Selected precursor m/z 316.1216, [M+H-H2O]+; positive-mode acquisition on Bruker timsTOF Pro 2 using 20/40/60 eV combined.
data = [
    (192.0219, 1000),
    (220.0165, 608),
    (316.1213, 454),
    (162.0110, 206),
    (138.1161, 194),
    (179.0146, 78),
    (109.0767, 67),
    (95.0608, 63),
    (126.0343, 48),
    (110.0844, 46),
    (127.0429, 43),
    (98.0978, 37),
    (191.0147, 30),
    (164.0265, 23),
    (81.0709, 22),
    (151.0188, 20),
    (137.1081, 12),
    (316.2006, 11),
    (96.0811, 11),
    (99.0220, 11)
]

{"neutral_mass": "333.1244", "candidate_formulas": "C10H20ClN9S (-0.6 ppm), C17H20ClN3O2 (+1.5 ppm), C14H21ClFN3O3 (-2.0 ppm), C9H18F3N5O5 (-3.3 ppm); 57 CHNOPSFCl formulas within 10 ppm", "formula": "C17H20ClN3O2", "fragments": "192.0219 C10H7ClNO+, 162.0110 C9H5ClN+, 138.1161 C8H14N2+", "smiles": "NCC1(NC(=O)COc2ccc(Cl)c3cccnc23)CCCC1"}
